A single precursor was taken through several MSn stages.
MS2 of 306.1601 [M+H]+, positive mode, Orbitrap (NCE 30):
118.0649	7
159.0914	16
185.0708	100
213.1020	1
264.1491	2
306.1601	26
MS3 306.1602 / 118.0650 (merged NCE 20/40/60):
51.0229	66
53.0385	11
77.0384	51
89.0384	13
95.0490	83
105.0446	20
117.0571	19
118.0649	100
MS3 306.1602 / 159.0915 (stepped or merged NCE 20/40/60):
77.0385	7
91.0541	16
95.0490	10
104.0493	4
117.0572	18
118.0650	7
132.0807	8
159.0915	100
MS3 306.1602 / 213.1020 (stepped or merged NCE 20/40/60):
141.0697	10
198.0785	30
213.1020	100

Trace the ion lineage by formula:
C19H20N3O+, minus C11H12N2O gives C8H8N+
C19H20N3O+, minus C9H9NO gives C10H11N2+
C19H20N3O+, minus C6H7N gives C13H13N2O+
1. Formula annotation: C19H19N3O
2. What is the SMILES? CCc1ccccc1NC(=O)c1cnn(-c2ccccc2)c1C
3. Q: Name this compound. N-(2-ethylphenyl)-5-methyl-1-phenyl-1H-pyrazole-4-carboxamide
